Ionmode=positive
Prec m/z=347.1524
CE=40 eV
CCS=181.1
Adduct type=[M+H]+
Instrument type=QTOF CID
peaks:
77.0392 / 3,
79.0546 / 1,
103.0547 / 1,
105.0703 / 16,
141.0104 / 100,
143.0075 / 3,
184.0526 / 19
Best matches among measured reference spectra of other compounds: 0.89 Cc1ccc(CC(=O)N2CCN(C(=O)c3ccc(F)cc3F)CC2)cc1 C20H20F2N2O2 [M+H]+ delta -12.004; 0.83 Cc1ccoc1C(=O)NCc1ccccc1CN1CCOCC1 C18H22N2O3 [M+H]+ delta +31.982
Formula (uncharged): C19H23ClN2O2
Give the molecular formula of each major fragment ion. 184.0526 C9H11ClNO+; 141.0104 C7H6ClO+; 105.0703 C8H9+; 77.0392 C6H5+
Which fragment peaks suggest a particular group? 77.0392 = phenyl
Best-matching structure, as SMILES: CC(c1ccccc1)N(C)C(=O)CN(C)Cc1cc(O)ccc1Cl
